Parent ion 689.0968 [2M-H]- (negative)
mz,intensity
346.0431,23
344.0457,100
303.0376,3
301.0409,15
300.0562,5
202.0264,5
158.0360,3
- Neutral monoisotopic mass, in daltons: 345.0516
- Neutral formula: C16H12ClN3O4
- Formula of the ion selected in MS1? C32H23Cl2N6O8-
- Assigned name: 5-chloro-2-methoxy-N-[3-(5-oxo-4,5-dihydro-1,2,4-oxadiazol-3-yl)phenyl]benzamide
- What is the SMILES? C(=O)(Nc1cccc(-c2noc(=O)[nH]2)c1)c1cc(Cl)ccc1OC
- Which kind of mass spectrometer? Bruker timsTOF Pro 2
- Collision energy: stepped 20/40/60 eV
- CCS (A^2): 246.7
